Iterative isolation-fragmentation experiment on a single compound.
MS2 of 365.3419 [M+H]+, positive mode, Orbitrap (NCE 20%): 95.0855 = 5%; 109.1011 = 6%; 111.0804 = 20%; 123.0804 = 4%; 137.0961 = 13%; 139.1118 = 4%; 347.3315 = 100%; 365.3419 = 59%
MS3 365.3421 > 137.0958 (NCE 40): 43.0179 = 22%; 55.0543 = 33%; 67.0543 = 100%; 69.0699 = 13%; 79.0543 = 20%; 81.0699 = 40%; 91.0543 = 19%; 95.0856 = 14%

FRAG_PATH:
C24H45O2+ -(C15H32O)-> C9H13O+
Determine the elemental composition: C24H44O2. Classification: Fatty alcohols. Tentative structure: C(CCCCCCCO)CCCCCCCC1=C(C)C(=O)CCC1(C)C. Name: tCFA15.
